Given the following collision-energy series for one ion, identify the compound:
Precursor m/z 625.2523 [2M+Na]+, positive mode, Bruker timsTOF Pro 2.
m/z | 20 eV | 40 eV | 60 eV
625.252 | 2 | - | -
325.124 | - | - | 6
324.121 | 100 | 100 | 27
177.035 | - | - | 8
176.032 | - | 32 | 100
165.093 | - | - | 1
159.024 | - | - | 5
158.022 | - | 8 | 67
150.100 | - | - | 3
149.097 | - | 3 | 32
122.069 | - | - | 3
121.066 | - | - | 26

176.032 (C7H7NNaO3+) becomes the base peak at high energy, while 324.121 (C17H19NNaO4+) holds that role at low energy.
Question: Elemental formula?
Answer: C17H19NO4
Question: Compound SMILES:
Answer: COc1ccc(C(C)COC(=O)c2ccc(C)[nH]c2=O)cc1
